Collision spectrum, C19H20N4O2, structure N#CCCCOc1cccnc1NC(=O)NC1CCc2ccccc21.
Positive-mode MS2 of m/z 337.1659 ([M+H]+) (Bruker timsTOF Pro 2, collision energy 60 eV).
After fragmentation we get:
over 30%: 115.0552 117.0708 137.0355. 5 to 30%: 91.0553 94.0298 110.0484 111.0563. up to 5%: 93.0464.
